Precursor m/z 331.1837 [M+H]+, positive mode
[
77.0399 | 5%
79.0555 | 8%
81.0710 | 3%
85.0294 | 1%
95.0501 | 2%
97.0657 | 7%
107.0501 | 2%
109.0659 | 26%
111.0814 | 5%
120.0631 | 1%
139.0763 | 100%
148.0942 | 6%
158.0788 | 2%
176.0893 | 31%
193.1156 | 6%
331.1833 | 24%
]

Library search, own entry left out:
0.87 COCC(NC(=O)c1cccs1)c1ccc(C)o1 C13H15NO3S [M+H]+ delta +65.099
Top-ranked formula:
C16H24F2N2O3
Exercise: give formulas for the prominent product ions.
176.0893 C8H12F2NO+, 148.0942 C7H12F2N+, 97.0657 C6H9O+
From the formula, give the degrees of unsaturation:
5
Groups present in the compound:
amide, methoxy, tertiary amine, piperidine, furan
Structure, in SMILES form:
o1c(C)ccc1C(COC)NC(=O)C1CCN(CC(F)F)CC1
Instrument:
Bruker timsTOF Pro 2
Which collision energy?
20/40/60 eV combined
CCS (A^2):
178.7
